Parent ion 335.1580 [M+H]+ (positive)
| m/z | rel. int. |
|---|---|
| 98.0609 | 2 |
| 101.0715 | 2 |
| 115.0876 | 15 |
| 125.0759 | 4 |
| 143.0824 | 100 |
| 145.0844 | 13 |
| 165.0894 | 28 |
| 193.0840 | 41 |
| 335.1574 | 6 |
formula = C15H21F3N2O3
fragments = 193.0840 C9H12F3O+; 165.0894 C8H12F3+; 143.0824 C6H11N2O2+
smiles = O=C(CC1CCC(C(F)(F)F)CC1)N(CC)C1CC(=O)NC1=O
instrument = Bruker timsTOF Pro 2
collision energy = 20 eV
ccs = 176.2
